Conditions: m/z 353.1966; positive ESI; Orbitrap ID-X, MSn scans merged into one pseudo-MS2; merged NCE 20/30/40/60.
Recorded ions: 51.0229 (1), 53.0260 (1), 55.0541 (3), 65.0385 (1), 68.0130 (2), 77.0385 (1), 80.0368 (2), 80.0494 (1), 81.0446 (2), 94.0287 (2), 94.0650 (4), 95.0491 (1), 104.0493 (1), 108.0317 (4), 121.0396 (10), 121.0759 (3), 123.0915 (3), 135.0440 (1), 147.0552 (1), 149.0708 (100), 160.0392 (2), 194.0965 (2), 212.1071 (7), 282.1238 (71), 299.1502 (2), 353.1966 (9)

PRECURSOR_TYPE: [M+H]+
Neutral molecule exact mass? 352.1899
Parent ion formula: C20H25N4O2+
Fragmentation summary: 282.1238 C16H16N3O2+, 149.0708 C8H9N2O+, 121.0396 C6H5N2O+, 108.0317 C5H4N2O+
Fragment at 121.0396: C6H5N2O+
Precursor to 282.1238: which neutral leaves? C4H9N
Anyone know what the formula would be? C20H24N4O2
What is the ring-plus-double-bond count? 11
Does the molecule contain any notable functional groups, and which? amide; benzene ring; pyrazole
Annotation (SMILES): Cc1ccc(C(=O)NCC2CC2)cc1NC(=O)c1cnn2c1CCCC2
